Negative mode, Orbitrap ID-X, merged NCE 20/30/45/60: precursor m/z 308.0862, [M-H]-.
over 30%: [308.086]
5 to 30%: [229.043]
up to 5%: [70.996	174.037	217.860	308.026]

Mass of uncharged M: 309.0936
Give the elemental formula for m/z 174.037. C10H8NS-
Which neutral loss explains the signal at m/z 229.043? C5H5N
Candidate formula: C17H15N3OS
What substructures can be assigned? amide, benzene ring, pyridine, thiazole
Annotation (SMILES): Cc1csc(-c2ccc(CNC(=O)c3cccnc3)cc2)n1
Annotated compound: N-{[4-(4-METHYL-1,3-THIAZOL-2-YL)PHENYL]METHYL}PYRIDINE-3-CARBOXAMIDE
